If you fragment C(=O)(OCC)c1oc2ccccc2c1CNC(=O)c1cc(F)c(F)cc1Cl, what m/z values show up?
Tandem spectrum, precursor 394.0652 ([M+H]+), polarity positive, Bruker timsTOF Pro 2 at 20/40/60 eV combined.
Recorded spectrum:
[77.039,2%] C6H5+
[91.054,15%] C7H7+
[103.054,9%] C8H7+
[119.050,4%] C8H7O+
[131.049,2%] C9H7O+
[146.981,3%] C6H2ClF2+
[147.045,18%] C9H7O2+
[159.045,3%] C10H7O2+
[174.976,18%] C7H2ClF2O+
[175.040,100%]
[203.071,56%]
[394.066,2%] C19H15ClF2NO4+
Ion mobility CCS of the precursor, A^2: 186.7
